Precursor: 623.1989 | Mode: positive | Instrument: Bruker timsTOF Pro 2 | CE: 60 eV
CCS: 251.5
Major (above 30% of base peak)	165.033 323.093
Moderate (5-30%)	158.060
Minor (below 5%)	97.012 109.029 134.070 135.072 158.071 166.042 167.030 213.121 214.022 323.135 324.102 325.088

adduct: [2M+Na]+
neutral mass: 300.1045
formula: C15H16N4OS
fragments: 158.060 C10H8NO+, 134.070 C5H9N3Na+
rdbe: 10
groups: thioether; benzene ring
smiles: CCc1nnc(SCc2ncc(-c3ccccc3)o2)n1C
